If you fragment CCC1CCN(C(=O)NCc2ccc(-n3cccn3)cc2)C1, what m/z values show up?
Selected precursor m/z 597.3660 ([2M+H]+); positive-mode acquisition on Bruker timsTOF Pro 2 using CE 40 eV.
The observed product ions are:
m/z 126.091 Th, 17 C7H12NO+ / 145.077 Th, 51 C9H9N2+ / 155.117 Th, 9 C8H15N2O+ / 157.077 Th, 47 C10H9N2+ / 231.151 Th, 5 C14H19N2O+ / 299.188 Th, 100 C17H23N4O+.
CCS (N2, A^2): 240.0
